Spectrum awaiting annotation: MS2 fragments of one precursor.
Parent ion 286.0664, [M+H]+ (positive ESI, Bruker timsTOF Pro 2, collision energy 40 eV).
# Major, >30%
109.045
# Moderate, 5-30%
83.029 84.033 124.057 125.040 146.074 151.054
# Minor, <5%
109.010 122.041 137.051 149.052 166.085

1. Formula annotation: C11H12FN3O3S
2. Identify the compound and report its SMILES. CCc1nc(NS(=O)(=O)c2cc(C)cc(F)c2)no1
3. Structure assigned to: N-(5-ethyl-1,2,4-oxadiazol-3-yl)-3-fluoro-5-methylbenzene-1-sulfonamide
